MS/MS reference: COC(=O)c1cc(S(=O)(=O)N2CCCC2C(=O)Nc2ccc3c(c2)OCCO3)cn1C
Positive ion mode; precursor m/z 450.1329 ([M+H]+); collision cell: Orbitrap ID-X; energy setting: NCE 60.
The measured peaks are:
> 30 % at m/z 202.0167	154.0497.
5–30 % at m/z 138.0549	70.0650.
≤ 5 % at m/z 166.0610	78.0337.
